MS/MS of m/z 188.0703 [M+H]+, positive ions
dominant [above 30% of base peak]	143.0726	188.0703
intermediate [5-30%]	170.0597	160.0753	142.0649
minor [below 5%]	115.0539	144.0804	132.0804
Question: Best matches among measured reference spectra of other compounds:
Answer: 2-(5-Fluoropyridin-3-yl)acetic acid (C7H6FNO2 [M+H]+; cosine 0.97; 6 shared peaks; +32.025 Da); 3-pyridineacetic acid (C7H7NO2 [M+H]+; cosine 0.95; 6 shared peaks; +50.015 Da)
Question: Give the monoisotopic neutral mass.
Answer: 187.0633
Question: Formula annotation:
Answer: C11H9NO2
Question: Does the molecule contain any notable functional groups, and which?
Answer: carboxylic acid, benzene ring, pyridine
Question: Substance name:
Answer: 2-(QUINOLIN-3-YL)ACETIC ACID
Question: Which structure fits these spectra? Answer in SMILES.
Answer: OC(=O)Cc1cnc2ccccc2c1
Question: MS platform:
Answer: Orbitrap ID-X
Question: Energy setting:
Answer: 45% (normalized)
